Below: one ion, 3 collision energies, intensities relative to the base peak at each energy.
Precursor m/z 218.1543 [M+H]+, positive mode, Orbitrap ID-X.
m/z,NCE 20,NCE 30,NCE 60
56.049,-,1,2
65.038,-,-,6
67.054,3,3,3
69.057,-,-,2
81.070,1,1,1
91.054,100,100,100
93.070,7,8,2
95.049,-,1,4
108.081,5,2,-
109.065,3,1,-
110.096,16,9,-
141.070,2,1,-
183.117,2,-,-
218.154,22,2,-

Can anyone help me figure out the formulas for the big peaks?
110.096 C7H12N+, 91.054 C7H7+
State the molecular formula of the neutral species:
C14H19NO
Structure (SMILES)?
NC1C2CCCC2C1OCc1ccccc1
